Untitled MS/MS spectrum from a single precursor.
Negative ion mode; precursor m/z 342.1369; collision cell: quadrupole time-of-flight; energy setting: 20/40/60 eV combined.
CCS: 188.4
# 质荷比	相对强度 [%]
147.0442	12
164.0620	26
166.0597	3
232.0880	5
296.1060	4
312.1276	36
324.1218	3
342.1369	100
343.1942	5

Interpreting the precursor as [M-H]- gives M = 342.1369 + 1.0073, i.e. 343.1442 Da.
Of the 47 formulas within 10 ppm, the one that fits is C17H18FN5O2 (-0.8 ppm, RDBE 11).
Top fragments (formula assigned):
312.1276 C16H15FN5O-, loss of formaldehyde (CH2O)
296.1060 C16H13FN4O-, loss of CH4NO
166.0597 C7H8N3O2-, loss of C10H9FN2
164.0620 C8H7FN3-, loss of C9H10N2O2
Substructures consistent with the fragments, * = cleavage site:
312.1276 *CC(C(=O)NCc1nc2cc(F)ccc2[nH]1)C(*)c1nccn1C
164.0620 *NCc1nc2cc(F)ccc2[nH]1
Hence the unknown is Cn1ccnc1C1OCCC1C(=O)NCc1nc2cc(F)ccc2[nH]1, corresponding to C17H18FN5O2.
